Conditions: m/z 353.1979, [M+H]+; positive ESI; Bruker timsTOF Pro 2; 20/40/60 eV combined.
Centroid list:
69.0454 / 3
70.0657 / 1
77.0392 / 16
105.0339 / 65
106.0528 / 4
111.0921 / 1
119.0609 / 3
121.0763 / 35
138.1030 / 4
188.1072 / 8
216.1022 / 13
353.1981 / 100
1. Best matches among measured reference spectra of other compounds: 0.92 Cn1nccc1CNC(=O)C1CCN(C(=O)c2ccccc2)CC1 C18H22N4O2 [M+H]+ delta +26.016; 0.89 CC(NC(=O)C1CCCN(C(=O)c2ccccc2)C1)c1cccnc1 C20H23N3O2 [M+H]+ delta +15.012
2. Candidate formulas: C15H27F3N4S (-0.7 ppm), C20H24N4O2 (+2.0 ppm), C10H25FN10OS (-3.2 ppm), C19H29ClN2O2 (-3.2 ppm); 40 CHNOPSFCl formulas within 10 ppm
3. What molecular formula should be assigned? C20H24N4O2
4. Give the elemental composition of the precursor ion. C20H25N4O2+
5. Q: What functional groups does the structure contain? amide; benzene ring; piperidine; pyrrolidine; imidazole
6. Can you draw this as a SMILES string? O=C(c1ccccc1)N1CCCC(C(=O)N2CCCC2c2ncc[nH]2)C1
